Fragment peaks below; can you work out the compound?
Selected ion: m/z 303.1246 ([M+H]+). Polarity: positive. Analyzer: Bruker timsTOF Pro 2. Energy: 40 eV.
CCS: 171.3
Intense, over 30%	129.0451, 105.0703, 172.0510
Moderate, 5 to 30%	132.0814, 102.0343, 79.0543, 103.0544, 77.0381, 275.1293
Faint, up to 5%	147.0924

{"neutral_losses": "CO (carbon monoxide) to 275.1293", "formula": "C18H14N4O", "smiles": "Cc1ccc(-c2nn3cnc4ccccc4c3nc2=O)cc1C", "name": "3-(3,4-dimethylphenyl)-2H-[1,2,4]triazino[2,3-c]quinazolin-2-one"}
